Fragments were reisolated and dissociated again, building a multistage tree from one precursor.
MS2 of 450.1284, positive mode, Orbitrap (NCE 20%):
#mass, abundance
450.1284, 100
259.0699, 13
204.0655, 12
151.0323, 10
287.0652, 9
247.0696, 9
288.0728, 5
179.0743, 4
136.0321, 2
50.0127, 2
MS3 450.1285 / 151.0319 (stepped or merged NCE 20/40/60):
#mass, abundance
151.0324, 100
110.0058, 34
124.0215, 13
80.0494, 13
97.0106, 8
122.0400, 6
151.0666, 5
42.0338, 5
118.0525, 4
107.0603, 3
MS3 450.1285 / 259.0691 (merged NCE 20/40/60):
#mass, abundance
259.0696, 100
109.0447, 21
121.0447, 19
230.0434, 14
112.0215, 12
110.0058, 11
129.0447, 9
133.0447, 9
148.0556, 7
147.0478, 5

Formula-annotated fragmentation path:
C24H21FN3O3S+, minus C17H14FNO3 gives C7H7N2S+
C24H21FN3O3S+, minus C10H9NO3 gives C14H12FN2S+
1. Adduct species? [M+H]+
2. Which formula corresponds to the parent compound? C24H20FN3O3S
3. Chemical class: Isoquinolones and derivatives
4. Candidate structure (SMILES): c1cc(OCC(=O)N2N=C(c3cccs3)CC2c2ccc(F)cc2)c2c(c1)C(=O)NCC2
